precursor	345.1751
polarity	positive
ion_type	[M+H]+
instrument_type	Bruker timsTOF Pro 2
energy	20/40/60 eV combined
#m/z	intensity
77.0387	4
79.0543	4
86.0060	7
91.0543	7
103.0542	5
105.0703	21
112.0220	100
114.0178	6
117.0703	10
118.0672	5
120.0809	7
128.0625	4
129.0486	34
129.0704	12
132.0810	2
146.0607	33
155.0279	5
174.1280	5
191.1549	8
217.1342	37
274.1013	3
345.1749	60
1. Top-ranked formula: C18H24N4OS
2. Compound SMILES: CC(NC(=O)NCc1cccc(CN2CCCC2)c1)c1nccs1
